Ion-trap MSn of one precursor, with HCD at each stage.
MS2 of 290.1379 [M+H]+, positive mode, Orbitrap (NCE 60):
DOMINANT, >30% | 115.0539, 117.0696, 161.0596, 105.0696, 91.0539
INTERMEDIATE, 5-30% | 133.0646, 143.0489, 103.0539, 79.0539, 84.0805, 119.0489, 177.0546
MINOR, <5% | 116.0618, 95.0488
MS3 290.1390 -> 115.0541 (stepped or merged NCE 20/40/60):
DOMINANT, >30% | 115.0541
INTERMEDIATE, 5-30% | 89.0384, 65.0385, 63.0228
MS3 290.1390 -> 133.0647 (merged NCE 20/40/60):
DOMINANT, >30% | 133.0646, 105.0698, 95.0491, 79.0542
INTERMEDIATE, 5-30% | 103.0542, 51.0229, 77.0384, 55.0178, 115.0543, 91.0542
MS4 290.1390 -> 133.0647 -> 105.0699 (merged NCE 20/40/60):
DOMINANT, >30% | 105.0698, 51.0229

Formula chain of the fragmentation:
C16H20NO4+ -(C7H13NO4)-> C9H7+
C16H20NO4+ -(C7H11NO3)-> C9H9O+ -(CO)-> C8H9+
- What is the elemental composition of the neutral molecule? C16H19NO4
- Identify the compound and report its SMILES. O=C(O)C1CCCCN1C(=O)c1cccc2c1COCC2
